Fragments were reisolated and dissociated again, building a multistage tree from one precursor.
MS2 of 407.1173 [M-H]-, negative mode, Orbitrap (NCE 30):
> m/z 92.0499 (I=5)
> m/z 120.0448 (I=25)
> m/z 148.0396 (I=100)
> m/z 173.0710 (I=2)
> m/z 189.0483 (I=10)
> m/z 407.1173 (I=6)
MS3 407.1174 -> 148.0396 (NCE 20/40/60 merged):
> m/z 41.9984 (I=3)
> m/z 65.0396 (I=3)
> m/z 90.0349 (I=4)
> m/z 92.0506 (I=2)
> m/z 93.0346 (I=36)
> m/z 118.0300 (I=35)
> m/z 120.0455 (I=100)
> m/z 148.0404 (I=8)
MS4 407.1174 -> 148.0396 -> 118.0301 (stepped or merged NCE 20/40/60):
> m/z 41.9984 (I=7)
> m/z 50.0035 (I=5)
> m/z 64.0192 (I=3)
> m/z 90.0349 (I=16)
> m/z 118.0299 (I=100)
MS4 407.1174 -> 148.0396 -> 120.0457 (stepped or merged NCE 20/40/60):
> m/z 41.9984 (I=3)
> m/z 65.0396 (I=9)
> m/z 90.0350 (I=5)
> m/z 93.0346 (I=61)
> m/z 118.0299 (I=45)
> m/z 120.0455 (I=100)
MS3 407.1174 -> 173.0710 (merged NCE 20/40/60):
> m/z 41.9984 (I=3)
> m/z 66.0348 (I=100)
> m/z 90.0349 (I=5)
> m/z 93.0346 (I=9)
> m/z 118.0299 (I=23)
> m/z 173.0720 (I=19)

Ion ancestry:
C21H19N4O3S- -(C13H13N3OS)-> C8H6NO2- -(CH2O)-> C7H4NO-
C21H19N4O3S- -(C13H13N3OS)-> C8H6NO2- -(CO)-> C7H6NO-
Q: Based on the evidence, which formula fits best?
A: C21H20N4O3S
Q: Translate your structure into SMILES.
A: O=C(Cn1c(=O)oc2ccccc21)NCCn1nc(-c2cccs2)cc1C1CC1
